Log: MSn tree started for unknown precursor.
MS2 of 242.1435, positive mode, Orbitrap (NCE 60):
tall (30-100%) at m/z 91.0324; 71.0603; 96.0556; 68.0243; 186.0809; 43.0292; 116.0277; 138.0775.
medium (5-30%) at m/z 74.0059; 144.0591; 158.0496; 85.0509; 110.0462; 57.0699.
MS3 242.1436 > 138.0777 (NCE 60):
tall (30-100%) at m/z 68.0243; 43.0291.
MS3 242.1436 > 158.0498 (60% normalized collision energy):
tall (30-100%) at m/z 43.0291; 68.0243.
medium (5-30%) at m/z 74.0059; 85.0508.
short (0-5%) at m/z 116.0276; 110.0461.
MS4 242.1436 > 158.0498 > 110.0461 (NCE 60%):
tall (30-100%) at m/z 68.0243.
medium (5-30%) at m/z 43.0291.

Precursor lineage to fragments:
C10H20N5S+ -(C5H12S)-> C5H8N5+
C10H20N5S+ -(C6H12)-> C4H8N5S+ -(CH4S)-> C3H4N5+
Identify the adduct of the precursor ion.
[M+H]+
Determine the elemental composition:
C10H19N5S
Identify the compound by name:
Terbutryn
Best-matching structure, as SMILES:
CCNc1nc(NC(C)(C)C)nc(SC)n1
